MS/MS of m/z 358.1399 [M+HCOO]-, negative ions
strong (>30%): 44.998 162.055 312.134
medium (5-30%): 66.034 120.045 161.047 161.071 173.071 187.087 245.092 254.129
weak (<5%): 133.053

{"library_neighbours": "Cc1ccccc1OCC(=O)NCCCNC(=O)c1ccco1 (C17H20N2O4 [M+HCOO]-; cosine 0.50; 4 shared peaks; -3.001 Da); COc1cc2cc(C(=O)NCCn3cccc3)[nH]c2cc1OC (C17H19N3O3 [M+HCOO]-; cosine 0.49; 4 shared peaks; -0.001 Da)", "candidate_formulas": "C11H20N7O2P (+0.3 ppm), C12H20ClN7O (-0.3 ppm), C13H23F3NO2P (-0.5 ppm), C17H19N3O3 (-3.0 ppm), C10H24FN5OS2 (+3.4 ppm); 17 CHNOPSFCl formulas within 5 ppm", "formula": "C17H19N3O3", "groups": "amide, lactam, benzene ring", "smiles": "O=C(COc1ccc2c(c1)NC(=O)CC2)NCCn1cccc1", "instrument": "Orbitrap ID-X", "collision_energy": "merged NCE 15/20/60"}
